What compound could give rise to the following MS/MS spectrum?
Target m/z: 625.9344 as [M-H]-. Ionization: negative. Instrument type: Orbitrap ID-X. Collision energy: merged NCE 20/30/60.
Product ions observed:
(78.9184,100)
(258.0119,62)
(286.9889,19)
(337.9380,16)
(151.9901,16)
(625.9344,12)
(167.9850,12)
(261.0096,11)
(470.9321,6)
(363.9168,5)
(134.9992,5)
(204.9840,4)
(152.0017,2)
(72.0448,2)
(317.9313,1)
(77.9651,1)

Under [M-H]-, neutral M equals 625.9344 + 1.0073 = 626.9417 Da.
Elemental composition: C24H17BrCl2FN3O5S, -2.6 ppm, RDBE 16.
Diagnostic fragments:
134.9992 C3H5NO3S-, loss of C21H11BrCl2FN2O2
78.9184 Br-, loss of C24H16Cl2FN3O5S; bromide
Matched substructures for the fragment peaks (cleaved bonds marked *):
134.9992 *S(=O)(=O)NC(=O)CC
Pretty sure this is Elsulfavirine, C24H17BrCl2FN3O5S, SMILES c1(F)c(CC(=O)Nc2ccc(S(=O)(=O)NC(=O)CC)cc2Cl)ccc(Br)c1Oc1cc(Cl)cc(C#N)c1.
